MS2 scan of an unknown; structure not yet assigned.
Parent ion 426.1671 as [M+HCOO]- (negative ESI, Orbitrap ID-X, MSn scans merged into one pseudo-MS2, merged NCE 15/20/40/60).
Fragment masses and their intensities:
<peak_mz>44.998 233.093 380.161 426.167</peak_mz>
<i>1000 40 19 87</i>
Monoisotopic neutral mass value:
381.1689
The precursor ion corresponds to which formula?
C22H24N3O6-
Which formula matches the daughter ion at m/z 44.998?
CHO2-
The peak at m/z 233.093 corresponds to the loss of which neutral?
C10H11NO3
Determine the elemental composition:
C21H23N3O4
Which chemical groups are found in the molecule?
lactam, urea, benzene ring
Enter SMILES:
O=C(NCCc1ccccc1)NCC1CC(=O)N(c2ccc3c(c2)OCO3)C1
